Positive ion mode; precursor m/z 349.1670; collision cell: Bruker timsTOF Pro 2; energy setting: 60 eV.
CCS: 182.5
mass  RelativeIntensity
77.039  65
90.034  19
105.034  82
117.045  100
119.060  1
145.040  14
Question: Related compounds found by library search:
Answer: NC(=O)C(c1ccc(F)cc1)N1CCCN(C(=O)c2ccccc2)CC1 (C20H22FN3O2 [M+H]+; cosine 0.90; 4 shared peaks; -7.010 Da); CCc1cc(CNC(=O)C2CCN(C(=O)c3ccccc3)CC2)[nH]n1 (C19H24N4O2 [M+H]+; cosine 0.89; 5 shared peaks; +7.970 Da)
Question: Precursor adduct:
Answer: [M+H]+
Question: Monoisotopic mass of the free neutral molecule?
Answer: 348.1586
Question: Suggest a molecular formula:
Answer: C20H20N4O2
Question: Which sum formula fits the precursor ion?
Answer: C20H21N4O2+
Question: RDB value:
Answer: 13
Question: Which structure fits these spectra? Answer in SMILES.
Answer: O=C(NC1CCN(C(=O)c2ccccc2)CC1)c1cc2cccn2cn1
